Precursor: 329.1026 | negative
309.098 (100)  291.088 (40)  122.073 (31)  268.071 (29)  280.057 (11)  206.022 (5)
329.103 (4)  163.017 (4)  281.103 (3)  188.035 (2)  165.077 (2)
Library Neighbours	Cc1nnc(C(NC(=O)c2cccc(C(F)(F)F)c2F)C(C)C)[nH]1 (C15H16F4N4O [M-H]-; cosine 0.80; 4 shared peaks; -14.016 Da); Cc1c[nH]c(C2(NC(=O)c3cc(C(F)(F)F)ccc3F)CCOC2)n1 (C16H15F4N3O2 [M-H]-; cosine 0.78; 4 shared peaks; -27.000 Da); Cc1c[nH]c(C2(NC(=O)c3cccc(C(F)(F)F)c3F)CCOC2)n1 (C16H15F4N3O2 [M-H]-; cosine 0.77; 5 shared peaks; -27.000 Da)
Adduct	[M-H]-
Neutral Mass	330.1104
Formula	C14H14F4N4O
Fragments	309.098 C14H12F3N4O-; 280.057 C12H7F3N4O-; 268.071 C12H9F3N3O-; 163.017 C7H3F4-; 122.073 C6H8N3-
Smiles	CCC(NC(=O)c1cccc(C(F)(F)F)c1F)c1nc(C)n[nH]1
Instrument	Bruker timsTOF Pro 2
Collision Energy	20 eV
Ccs	174.6
